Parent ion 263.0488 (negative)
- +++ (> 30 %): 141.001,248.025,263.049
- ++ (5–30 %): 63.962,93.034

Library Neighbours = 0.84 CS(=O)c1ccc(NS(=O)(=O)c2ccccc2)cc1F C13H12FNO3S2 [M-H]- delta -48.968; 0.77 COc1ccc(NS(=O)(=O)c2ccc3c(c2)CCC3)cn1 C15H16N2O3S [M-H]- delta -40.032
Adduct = [M-H]-
Neutral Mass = 264.0569
Formula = C12H12N2O3S
Precursor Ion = C12H11N2O3S-
Neutral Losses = CH3 (a methyl radical) to 248.025
Groups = methoxy; sulfonamide; benzene ring; pyridine
Smiles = COc1ccc(NS(=O)(=O)c2ccccc2)cn1
Instrument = Orbitrap ID-X
Collision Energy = merged NCE 20/30/60
